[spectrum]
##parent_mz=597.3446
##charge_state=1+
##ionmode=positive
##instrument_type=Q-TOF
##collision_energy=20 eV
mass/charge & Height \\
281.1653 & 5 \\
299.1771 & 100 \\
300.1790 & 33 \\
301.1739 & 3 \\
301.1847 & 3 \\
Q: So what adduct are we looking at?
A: [2M+H]+
Q: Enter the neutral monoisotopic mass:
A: 298.1681
Q: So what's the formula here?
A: C18H22N2O2
Q: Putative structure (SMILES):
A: Cc1cccc(C)c1NCC(=O)NCc1cccc(CO)c1
